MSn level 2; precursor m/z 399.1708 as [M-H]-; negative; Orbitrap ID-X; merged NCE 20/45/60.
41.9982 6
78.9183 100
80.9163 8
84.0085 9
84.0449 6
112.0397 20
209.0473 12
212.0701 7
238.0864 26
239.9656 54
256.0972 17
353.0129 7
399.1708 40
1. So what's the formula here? C25H24N2O3
2. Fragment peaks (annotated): 238.0864 C15H12NO2-, 212.0701 C13H10NO2-, 209.0473 C13H7NO2-, 84.0449 C4H6NO-, 41.9982 CNO-
3. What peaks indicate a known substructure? 41.9982 = cyanate
4. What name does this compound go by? 10-ETHYL-11-OXO-N-(2-PHENYLPROPYL)-10,11-DIHYDRODIBENZO[B,F][1,4]OXAZEPINE-8-CARBOXAMIDE
5. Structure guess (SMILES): CCN1C(=O)c2ccccc2Oc2ccc(C(=O)NCC(C)c3ccccc3)cc21
